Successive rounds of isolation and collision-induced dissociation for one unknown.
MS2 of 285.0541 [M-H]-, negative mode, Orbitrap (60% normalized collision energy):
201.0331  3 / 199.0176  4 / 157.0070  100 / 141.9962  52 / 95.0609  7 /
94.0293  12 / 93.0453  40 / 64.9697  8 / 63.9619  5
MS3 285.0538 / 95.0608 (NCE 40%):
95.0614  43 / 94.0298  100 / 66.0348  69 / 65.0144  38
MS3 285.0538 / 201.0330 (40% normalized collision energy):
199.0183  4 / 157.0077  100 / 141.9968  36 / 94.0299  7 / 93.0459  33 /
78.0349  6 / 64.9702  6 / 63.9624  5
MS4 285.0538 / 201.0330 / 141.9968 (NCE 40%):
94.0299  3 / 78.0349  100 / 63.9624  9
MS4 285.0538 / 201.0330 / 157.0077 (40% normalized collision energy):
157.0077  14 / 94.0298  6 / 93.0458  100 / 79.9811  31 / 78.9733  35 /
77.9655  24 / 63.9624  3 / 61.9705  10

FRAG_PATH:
C11H13N2O5S-, minus C4H4O2 gives C7H9N2O3S-, minus C2H5NO gives C5H4NO2S-
C11H13N2O5S-, minus C4H4O2 gives C7H9N2O3S-, minus C2H4O gives C5H5N2O2S-
{"formula": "C11H14N2O5S", "smiles": "O=C(O)CC1CN(S(=O)(=O)c2cccnc2)CCO1"}
